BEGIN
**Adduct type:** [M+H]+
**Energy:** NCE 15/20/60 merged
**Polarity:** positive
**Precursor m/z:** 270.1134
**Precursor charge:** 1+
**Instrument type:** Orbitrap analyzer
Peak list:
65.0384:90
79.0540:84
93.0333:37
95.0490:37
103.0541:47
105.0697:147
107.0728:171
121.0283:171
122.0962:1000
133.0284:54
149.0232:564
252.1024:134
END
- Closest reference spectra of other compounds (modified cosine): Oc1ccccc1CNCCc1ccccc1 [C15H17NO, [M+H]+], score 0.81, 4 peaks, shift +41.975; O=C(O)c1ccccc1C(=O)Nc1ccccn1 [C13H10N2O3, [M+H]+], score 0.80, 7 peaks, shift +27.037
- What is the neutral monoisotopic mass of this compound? 269.1052
- Formula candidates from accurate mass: C11H18F3NOS (0.0 ppm), C10H21Cl2N3O (-0.2 ppm), C8H17ClFN5O2 (+2.4 ppm), C16H15NO3 (+3.5 ppm), C14H17F2NS (+4.3 ppm); 9 CHNOPSFCl formulas within 5 ppm
- Empirical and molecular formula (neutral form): C16H15NO3
- What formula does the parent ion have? C16H16NO3+
- Write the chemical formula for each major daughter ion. 252.1024 C16H14NO2+; 149.0232 C8H5O3+; 133.0284 C8H5O2+; 122.0962 C8H12N+; 121.0283 C7H5O2+; 107.0728 C7H9N+; 105.0697 C8H9+; 79.0540 C6H7+
- Which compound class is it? Benzenoids > Benzene and substituted derivatives > Anilides
- What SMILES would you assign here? Cc1cccc(C)c1NC(=O)c1ccccc1C(=O)O
- Best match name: Ftaxilide
